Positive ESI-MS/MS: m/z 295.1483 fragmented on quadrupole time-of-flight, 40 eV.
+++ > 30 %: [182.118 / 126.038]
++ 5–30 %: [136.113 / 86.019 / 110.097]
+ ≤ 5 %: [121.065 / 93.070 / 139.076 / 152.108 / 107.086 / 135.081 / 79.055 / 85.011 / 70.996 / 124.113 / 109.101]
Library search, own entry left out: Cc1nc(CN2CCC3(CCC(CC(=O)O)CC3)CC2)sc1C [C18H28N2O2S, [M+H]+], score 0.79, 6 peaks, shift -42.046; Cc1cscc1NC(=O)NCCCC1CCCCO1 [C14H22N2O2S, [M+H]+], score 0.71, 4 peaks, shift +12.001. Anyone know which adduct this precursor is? [M+H]+. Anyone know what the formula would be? C15H22N2O2S. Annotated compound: 2-[(4,5-dimethyl-1,3-thiazol-2-yl)methyl]-2-azaspiro[4.4]nonane-4-carboxylic acid. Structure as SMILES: Cc1nc(CN2CC(C(=O)O)C3(CCCC3)C2)sc1C.
